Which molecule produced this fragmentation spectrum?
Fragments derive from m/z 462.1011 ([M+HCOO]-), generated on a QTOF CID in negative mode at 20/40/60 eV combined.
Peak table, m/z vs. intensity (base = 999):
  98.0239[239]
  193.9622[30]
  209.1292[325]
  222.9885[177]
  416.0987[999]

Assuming [M+HCOO]-, what neutral mass results? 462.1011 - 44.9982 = 417.1029 Da.
Elemental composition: C20H24BrN3O2, -5.5 ppm, RDBE 10.
Fragment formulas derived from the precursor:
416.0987 C20H23BrN3O2-, loss of formic acid from the adduct (CH2O2)
222.9885 C9H8BrN2-, loss of C12H17NO4
209.1292 C11H17N2O2-, loss of C10H8BrNO2
98.0239 C4H4NO2-, loss of C17H21BrN2O2
Likely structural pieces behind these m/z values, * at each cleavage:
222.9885 *NCc1cc2cc(Br)ccc2[nH]1
209.1292 *NC(=O)C1CC(=O)N(C2CCCCC2)C1
Best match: O=C(NCc1cc2cc(Br)ccc2[nH]1)C1CC(=O)N(C2CCCCC2)C1 [C20H24BrN3O2]
